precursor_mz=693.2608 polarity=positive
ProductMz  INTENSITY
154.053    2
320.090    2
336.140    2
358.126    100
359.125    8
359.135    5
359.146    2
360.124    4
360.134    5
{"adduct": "[2M+Na]+", "formula": "C17H21NO6", "fragments": "358.126 C17H21NNaO6+", "smiles": "CCOc1cccc2c1OCC(C(=O)N1CCOC(C(=O)O)C1)C2", "name": "4-(8-ethoxy-3,4-dihydro-2H-1-benzopyran-3-carbonyl)morpholine-2-carboxylic acid", "instrument": "Bruker timsTOF Pro 2", "collision_energy": "40 eV", "ccs": "234.7"}
